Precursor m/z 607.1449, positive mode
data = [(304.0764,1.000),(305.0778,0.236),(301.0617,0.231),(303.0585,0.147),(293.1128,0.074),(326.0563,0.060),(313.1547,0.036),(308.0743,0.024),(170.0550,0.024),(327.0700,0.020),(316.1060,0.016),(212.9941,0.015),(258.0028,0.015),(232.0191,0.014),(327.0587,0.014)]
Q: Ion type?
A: [2M+H]+
Q: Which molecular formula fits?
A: C14H13N3O3S
Q: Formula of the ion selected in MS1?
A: C28H27N6O6S2+
Q: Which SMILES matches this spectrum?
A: C(CNC(=O)c1csc2ccccc12)N1C(=O)CNC1=O
Q: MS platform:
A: Bruker timsTOF Pro 2
Q: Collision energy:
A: 20 eV
Q: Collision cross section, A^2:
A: 229.3
